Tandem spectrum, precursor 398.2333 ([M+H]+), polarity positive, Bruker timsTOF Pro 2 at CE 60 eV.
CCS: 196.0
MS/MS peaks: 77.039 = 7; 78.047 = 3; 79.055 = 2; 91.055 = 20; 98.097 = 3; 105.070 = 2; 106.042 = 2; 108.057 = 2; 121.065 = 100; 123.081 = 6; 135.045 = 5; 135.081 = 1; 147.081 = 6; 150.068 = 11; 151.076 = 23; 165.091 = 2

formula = C24H31NO4
smiles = COc1ccc(C2CCCCCN2C(=O)CCc2cc(OC)ccc2OC)cc1
